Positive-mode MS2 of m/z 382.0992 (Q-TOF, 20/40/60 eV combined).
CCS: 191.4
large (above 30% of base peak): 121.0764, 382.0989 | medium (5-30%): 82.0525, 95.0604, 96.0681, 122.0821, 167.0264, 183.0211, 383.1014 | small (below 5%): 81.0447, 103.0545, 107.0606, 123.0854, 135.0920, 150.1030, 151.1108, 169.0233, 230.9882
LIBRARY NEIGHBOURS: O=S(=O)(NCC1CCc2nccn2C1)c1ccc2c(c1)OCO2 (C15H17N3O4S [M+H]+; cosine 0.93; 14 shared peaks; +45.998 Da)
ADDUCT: [M+H]+
NEUTRAL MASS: 381.0914
FORMULA: C17H20ClN3O3S
FRAGMENTS: 121.0764 C7H9N2+, 96.0681 C5H8N2+, 95.0604 C5H7N2+
SMILES: CC1Cc2cc(S(=O)(=O)NCC3CCc4nccn4C3)cc(Cl)c2O1
